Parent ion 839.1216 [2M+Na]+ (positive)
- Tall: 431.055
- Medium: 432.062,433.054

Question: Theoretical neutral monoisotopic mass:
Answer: 408.0644
Question: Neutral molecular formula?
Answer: C19H18Cl2N2O4
Question: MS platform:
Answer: Bruker timsTOF Pro 2
Question: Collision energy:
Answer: 40 eV
Question: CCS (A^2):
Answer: 263.9
